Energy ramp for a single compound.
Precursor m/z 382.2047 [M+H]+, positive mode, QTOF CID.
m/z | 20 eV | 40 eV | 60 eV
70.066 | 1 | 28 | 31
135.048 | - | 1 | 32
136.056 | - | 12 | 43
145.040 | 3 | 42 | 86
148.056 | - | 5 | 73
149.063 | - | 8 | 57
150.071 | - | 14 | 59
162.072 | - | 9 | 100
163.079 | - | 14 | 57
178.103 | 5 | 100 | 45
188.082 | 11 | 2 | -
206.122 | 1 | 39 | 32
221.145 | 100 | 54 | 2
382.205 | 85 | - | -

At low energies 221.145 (C13H18FN2+) dominates the spectrum; 162.072 (C10H9FN+) does so at high energies.
So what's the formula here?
C21H24FN5O
Compound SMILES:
CC(NC(=O)c1n[nH]c2ccccc12)c1cc(F)ccc1N1CCN(C)CC1
State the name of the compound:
N-{1-[5-fluoro-2-(4-methylpiperazin-1-yl)phenyl]ethyl}-1H-indazole-3-carboxamide
